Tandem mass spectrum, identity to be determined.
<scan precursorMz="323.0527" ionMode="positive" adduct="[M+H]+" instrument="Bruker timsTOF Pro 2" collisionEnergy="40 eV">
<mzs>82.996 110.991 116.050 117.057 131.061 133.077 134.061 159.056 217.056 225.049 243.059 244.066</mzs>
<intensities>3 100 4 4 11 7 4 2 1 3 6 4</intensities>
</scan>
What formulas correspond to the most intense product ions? 133.077 C8H9N2+, 131.061 C8H7N2+, 110.991 C5H3OS+. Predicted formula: C14H14N2O3S2. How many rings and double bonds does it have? 9. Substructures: amide, aniline nitrogen, sulfonamide, benzene ring, thiophene. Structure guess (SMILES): CS(=O)(=O)N1CCc2c(NC(=O)c3ccsc3)cccc21. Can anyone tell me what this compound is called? N-(1-methanesulfonyl-2,3-dihydro-1H-indol-4-yl)thiophene-3-carboxamide.
